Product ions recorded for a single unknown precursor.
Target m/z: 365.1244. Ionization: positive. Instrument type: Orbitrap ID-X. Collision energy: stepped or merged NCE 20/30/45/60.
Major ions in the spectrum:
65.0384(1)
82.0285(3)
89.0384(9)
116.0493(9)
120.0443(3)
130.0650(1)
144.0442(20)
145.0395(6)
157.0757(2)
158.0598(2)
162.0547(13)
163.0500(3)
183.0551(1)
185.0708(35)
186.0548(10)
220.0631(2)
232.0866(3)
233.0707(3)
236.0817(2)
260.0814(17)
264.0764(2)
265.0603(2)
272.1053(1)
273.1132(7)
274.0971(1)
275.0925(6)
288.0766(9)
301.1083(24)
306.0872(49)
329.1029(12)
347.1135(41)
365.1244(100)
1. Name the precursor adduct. [M+H]+
2. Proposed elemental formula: C19H16N4O4
3. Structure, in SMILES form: Cc1cc(Nc2ccccc2C(=O)O)nc(Nc2cccc(C(=O)O)c2)n1
